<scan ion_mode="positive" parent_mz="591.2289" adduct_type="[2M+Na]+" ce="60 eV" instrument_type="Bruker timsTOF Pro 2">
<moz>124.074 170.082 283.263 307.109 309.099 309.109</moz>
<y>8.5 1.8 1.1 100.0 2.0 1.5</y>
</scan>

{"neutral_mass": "284.1195", "formula": "C13H20N2O3S", "fragments": "307.109 C13H20N2NaO3S+; 124.074 C5H11NNaO+", "smiles": "CCc1ccsc1C(=O)N(CCOC)C(C)C(N)=O", "name": "2-[1-(3-ethylthiophen-2-yl)-N-(2-methoxyethyl)formamido]propanamide"}
